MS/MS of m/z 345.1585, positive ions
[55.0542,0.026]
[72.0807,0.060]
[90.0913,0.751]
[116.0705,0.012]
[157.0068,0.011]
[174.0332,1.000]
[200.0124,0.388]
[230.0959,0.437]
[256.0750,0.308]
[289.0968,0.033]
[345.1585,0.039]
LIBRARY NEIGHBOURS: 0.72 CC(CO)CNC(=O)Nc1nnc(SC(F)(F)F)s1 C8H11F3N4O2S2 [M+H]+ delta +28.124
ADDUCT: [M+H]+
CANDIDATE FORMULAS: C14H24N4O4S (-1.8 ppm), C19H24ClF3 (-1.9 ppm), C16H25ClN2O4 (+2.7 ppm), C20H19F3N2 (+3.5 ppm); 30 CHNOPSFCl formulas within 5 ppm
FORMULA: C14H24N4O4S
SMILES: CCC(CO)NC(=O)Nc1ccc(S(=O)(=O)NC(C)(C)C)cn1
NAME: 1-[5-(tert-butylsulfamoyl)pyridin-2-yl]-3-[(2R)-1-hydroxybutan-2-yl]urea
INSTRUMENT: Orbitrap ID-X
COLLISION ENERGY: 30% (normalized)
